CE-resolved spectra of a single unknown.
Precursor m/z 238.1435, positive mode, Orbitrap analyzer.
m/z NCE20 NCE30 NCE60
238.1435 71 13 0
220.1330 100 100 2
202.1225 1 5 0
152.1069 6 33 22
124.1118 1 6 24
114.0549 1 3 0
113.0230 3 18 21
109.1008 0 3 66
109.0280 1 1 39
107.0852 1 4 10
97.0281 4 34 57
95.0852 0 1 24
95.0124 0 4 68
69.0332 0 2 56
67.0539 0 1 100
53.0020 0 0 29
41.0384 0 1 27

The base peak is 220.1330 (C13H18NO2+) when the collision energy is low and 67.0539 (C5H7+) when it is high.
{"adduct": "[M+H]+", "fragments": "220.1330 C13H18NO2+; 152.1069 C9H14NO+; 124.1118 C8H14N+; 113.0230 C5H5O3+; 109.1008 C8H13+; 109.0280 C6H5O2+; 107.0852 C8H11+; 97.0281 C5H5O2+", "formula": "C13H19NO3", "smiles": "O=C(O)C1(C(=O)N2CC3CCCCC3C2)CC1"}
